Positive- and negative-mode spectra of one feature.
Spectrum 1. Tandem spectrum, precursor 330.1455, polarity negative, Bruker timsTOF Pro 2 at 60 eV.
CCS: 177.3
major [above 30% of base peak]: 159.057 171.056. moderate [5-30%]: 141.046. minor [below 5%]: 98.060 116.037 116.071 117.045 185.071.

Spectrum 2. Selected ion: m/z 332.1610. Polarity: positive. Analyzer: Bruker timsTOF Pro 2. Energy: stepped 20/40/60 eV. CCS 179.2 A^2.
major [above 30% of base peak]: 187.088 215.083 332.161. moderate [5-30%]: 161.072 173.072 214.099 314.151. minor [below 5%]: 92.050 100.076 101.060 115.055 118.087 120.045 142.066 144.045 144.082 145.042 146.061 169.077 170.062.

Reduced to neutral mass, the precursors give 331.1528 from 330.1455 as [M-H]-, 331.1537 from 332.1610 as [M+H]+.
Formula: C17H21N3O4
Fragments: from the [M-H]- precursor, 171.056 C10H7N2O-; 159.057 C9H7N2O-; 141.046 C9H5N2-; 117.045 C7H5N2-; 116.071 C5H10NO2-
Smiles: CC(CCC(=O)O)NC(=O)CCCc1nc2ccccc2c(=O)[nH]1
